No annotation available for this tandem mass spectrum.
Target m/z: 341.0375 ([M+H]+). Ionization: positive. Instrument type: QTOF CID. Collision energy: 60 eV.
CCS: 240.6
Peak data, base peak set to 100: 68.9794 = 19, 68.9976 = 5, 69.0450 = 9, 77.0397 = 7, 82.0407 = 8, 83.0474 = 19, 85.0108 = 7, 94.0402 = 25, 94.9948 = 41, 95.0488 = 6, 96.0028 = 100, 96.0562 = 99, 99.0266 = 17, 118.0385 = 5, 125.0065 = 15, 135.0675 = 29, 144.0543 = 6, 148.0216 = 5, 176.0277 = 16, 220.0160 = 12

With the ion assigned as [M+H]+, the free molecule has mass 341.0375 - 1.0073 = 340.0302.
Mass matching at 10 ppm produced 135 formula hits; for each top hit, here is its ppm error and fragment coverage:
C10H6F2N8O2S -0.1 ppm, 100%
C12H12N4O4S2 +0.7 ppm, 100%
C11H10FN6O2PS -1.6 ppm, 100%
Coverage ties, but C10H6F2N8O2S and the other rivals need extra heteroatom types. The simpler C12H12N4O4S2 is right (+0.7 ppm; RDBE 9).
Breaking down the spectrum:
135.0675 C6H7N4+, loss of C6H6O4S2
96.0562 C4H6N3+, loss of C8H7NO4S2
96.0028 C5H4S+, loss of C7H9N4O4S
94.9948 C5H3S+, loss of C7H10N4O4S
94.0402 C4H4N3+, loss of C8H9NO4S2
For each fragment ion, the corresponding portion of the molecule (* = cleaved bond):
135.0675 *Nc1ccn(CCC#N)n1
96.0562 *Cn1ccc(N*)n1
96.0028 *c1cc(*)c(C)s1
94.9948 *c1cc(*)c(C)s1
The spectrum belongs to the C12H12N4O4S2 compound Cc1sc(C(=O)O)cc1S(=O)(=O)Nc1ccn(CCC#N)n1.
